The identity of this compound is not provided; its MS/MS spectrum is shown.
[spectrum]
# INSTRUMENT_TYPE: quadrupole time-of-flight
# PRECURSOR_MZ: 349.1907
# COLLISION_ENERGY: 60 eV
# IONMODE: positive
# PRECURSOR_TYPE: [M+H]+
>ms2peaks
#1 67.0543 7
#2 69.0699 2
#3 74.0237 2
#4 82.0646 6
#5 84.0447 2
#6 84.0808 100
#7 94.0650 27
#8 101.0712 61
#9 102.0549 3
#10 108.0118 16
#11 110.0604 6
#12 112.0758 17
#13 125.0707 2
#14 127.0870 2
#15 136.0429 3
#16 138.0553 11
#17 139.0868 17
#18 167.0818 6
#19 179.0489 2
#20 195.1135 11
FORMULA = C14H28N4O4S
GROUPS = amide; sulfonamide; urea; piperidine
SMILES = CC(C)N(CCCNC(=O)C1CCCN(C(N)=O)C1)S(C)(=O)=O
